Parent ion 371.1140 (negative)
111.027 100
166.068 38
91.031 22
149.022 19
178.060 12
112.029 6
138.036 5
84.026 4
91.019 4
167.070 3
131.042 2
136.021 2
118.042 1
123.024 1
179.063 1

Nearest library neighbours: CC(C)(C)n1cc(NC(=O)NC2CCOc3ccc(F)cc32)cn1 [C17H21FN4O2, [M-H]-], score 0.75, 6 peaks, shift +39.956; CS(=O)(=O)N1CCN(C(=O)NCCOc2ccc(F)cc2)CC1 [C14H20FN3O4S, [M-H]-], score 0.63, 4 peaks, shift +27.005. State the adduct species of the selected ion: [M-H]-. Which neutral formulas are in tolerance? C16H16F4N4O2 (+0.9 ppm), C14H21FN6OS2 (+2.8 ppm), C13H17FN6O6 (+5.1 ppm), C17H25Cl2F3O (-5.9 ppm), C12H23Cl2FN6O2 (-8.3 ppm); 118 CHNOPSFCl formulas within 10 ppm. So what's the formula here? C16H16F4N4O2. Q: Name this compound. 3-[1-ethyl-5-(trifluoromethyl)-1H-pyrazol-4-yl]-1-[(4S)-8-fluoro-3,4-dihydro-2H-1-benzopyran-4-yl]urea. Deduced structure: CCn1ncc(NC(=O)NC2CCOc3c(F)cccc32)c1C(F)(F)F. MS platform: Bruker timsTOF Pro 2. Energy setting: 40 eV. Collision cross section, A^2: 184.2.
